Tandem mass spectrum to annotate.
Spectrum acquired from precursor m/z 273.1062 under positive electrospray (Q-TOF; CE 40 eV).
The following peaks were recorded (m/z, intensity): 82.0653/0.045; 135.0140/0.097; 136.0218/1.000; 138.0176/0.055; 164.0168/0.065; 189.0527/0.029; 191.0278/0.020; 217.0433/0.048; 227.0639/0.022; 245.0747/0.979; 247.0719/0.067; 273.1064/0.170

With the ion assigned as [M+H]+, the free molecule has mass 273.1062 - 1.0073 = 272.0989.
Searched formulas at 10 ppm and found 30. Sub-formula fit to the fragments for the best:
C7H18ClFN6S +1.1 ppm, 52%
C9H15F3N2O4 +2.0 ppm, 49%
C12H17FN2O2S -2.0 ppm, 50%
C15H16N2OS +2.2 ppm, 94%
Result: C15H16N2OS explains the most MS/MS signal at +2.2 ppm, RDBE 9.
Fragments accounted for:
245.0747 C13H13N2OS+, loss of ethylene (C2H4)
217.0433 C11H9N2OS+, loss of C4H8
164.0168 C8H6NOS+, loss of C7H11N
136.0218 C7H6NS+, loss of C8H11NO
135.0140 C7H5NS+, loss of C8H12NO
82.0653 C5H8N+, loss of C10H9NOS
Taken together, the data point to O=C(c1cc2ccncc2s1)N1CCC2(CCC2)C1 (C15H16N2OS).
